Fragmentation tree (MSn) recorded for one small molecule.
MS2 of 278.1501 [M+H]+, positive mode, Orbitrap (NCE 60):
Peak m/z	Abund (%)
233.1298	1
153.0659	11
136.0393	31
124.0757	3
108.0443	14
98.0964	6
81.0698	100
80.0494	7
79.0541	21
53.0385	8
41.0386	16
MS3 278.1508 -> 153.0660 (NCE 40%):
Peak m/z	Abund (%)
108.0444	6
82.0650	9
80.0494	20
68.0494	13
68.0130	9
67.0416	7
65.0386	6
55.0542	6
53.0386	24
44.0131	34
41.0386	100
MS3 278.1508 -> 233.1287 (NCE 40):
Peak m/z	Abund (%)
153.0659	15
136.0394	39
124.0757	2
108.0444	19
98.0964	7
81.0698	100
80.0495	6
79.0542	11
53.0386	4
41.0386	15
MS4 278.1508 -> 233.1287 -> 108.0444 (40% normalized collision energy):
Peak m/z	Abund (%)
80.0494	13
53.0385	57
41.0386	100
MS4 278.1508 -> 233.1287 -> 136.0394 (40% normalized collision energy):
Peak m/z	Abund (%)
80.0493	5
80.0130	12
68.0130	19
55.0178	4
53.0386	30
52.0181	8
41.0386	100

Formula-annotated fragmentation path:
C14H20N3O3+ -(C7H11NO)-> C7H9N2O2+
C14H20N3O3+ -(CH3NO)-> C13H17N2O2+ -(C7H11NO)-> C6H6NO+
C14H20N3O3+ -(CH3NO)-> C13H17N2O2+ -(C6H11N)-> C7H6NO2+
Formula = C14H19N3O3
Smiles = c1c(C2CC2)noc1C(=O)NC1(C(N)=O)CCCCC1
